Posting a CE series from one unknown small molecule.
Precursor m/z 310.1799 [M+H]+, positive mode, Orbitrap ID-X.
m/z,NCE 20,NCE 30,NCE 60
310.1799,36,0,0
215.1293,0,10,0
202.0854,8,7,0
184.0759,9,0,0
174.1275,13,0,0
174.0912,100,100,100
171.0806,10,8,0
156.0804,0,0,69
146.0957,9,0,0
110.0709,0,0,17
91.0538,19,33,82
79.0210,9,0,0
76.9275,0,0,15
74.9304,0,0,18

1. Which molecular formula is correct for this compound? C20H23NO2
2. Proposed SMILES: CCCOc1ccc(C2CC(=O)Nc3cc(C)c(C)cc32)cc1
